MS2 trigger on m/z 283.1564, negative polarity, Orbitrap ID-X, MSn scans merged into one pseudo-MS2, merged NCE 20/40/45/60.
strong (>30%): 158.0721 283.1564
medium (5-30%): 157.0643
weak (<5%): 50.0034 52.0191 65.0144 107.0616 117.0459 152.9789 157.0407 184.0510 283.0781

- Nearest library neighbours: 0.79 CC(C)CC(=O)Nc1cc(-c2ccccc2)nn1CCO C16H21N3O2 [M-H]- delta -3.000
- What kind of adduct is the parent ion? [M-H]-
- Formula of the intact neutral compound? C16H20N4O
- Deduce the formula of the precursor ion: C16H19N4O-
- For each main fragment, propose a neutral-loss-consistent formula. 158.0721 C9H8N3-, 157.0643 C9H7N3-, 65.0144 C3HN2-, 50.0034 C3N-
- What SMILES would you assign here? O=C(CCC1CCNC1)Nc1ccc(-n2cccn2)cc1
